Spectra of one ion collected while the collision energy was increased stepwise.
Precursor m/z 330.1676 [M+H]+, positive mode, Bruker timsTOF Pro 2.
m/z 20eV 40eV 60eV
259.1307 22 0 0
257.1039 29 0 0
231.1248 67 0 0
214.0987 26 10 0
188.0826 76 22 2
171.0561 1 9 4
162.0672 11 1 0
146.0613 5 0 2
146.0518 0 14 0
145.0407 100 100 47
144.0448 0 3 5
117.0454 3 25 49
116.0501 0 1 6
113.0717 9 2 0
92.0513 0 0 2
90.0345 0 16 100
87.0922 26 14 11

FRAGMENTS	259.1307 C12H15N6O+; 214.0987 C12H12N3O+; 90.0345 C6H4N+; 87.0922 C4H11N2+
FORMULA	C15H19N7O2
SMILES	CCNC(=O)N1CCN(C(=O)c2ccccc2-n2cnnn2)CC1
